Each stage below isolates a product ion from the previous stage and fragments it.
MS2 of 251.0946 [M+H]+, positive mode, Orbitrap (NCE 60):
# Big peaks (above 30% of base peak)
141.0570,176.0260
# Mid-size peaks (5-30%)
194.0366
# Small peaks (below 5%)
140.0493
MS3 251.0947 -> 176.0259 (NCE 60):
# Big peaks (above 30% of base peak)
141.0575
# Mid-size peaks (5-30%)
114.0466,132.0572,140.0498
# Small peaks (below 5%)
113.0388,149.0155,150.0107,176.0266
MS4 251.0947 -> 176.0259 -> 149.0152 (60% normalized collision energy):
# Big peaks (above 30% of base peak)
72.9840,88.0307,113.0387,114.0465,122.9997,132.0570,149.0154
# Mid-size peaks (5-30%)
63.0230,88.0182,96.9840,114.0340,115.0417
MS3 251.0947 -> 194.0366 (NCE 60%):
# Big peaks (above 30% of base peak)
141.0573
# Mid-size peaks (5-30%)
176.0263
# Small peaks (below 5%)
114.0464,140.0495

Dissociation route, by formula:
C13H16ClN2O+ -(C3H9NO)-> C10H7ClN+ -(CHN)-> C9H6Cl+
C13H16ClN2O+ -(C3H7N)-> C10H9ClNO+
FORMULA: C13H15ClN2O
SMILES: C(NCc1ccc(Cl)c2cccnc12)C(C)O
NAME: 1-{[(5-chloroquinolin-8-yl)methyl]amino}propan-2-ol
